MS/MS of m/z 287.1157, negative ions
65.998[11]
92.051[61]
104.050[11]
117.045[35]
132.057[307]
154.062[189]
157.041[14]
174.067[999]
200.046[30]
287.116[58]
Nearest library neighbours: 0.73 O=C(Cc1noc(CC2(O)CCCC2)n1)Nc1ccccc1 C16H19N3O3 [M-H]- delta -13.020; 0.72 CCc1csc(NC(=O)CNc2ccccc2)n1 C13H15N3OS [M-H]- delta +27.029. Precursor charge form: [M-H]-. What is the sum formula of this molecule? C14H16N4O3. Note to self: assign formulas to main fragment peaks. 174.067 C9H8N3O-; 154.062 C6H8N3O2-; 132.057 C7H6N3-; 92.051 C6H6N-. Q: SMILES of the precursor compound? O=C(Cc1noc(C2CNCCO2)n1)Nc1ccccc1. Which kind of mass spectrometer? Bruker timsTOF Pro 2. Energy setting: 40 eV. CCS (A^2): 169.8.
